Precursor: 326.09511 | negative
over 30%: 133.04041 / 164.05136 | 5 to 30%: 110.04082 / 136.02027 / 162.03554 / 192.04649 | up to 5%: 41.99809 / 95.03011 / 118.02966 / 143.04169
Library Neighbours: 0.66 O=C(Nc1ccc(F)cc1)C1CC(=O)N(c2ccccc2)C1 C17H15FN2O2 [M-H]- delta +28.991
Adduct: [M-H]-
Candidate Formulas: C18H18NO3P (-0.1 ppm), C17H14FN3O3 (+1.4 ppm), C13H13N9S (+2.8 ppm), C11H15FN7O2P (+4.6 ppm); 30 CHNOPSFCl formulas within 5 ppm
Formula: C17H14FN3O3
Smiles: O=C(CCC(=O)Nc1noc2ccccc12)Nc1ccc(F)cc1
Instrument: Orbitrap ID-X
Collision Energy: NCE 60
